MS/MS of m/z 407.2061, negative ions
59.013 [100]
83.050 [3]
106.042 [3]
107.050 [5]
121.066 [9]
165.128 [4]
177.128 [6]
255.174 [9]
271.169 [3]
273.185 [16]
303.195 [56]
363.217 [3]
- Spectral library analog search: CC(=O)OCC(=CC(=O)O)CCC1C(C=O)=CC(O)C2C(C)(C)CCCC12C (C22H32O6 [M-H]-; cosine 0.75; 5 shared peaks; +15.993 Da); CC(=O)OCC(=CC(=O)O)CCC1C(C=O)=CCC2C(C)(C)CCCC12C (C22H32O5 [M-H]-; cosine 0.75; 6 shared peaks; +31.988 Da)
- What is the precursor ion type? [M-H]-
- MolecularFormula: C22H32O7
- Parent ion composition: C22H31O7-
- Are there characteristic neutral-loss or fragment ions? 59.013 = acetate or sugar cross-ring ion
- Please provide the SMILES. CC1C2=CC(=O)OC2(O)CC2C1C(O)C(OC(C)=O)C1C(C)(CO)CCCC21C
- Instrument: Orbitrap ID-X
- CE: NCE 45%
